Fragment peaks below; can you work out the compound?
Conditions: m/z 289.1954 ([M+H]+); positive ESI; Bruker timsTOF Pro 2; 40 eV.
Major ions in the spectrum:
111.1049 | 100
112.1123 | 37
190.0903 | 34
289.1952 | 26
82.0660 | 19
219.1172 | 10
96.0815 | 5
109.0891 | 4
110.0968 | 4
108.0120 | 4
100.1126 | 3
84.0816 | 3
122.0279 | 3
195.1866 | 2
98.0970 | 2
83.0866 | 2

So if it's [M+H]+, the molecule itself is 289.1954 - 1.0073 = 288.1881 Da.
Formula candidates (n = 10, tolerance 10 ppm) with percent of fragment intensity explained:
C22H24 +1.1 ppm, 4%
C14H25F5 +1.7 ppm, 4%
C12H22F2N6 +2.5 ppm, 99%
C14H28N2O2S +3.4 ppm, 99%
C11H24N6O3 -9.9 ppm, 77%
Equal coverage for C14H28N2O2S and C12H22F2N6 in the MS/MS; the formula we report is C14H28N2O2S (+3.4 ppm, RDBE 2).
Annotated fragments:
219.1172 C9H19N2O2S+, loss of C5H10
190.0903 C8H16NO2S+, loss of C6H13N
112.1123 C7H14N+, loss of C7H15NO2S
111.1049 C7H13N+, loss of C7H16NO2S
82.0660 C5H8N+, loss of C9H21NO2S
Q: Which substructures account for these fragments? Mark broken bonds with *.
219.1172 *CN(*)CCC1CCN(S(C)(=O)=O)CC1
190.0903 *CCC1CCN(S(C)(=O)=O)CC1
112.1123 *CN1CCCCC1C
111.1049 *CN1CCCCC1C
Conclusion: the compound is N1(S(C)(=O)=O)CCC(CCN2CCCCC2C)CC1, formula C14H28N2O2S.
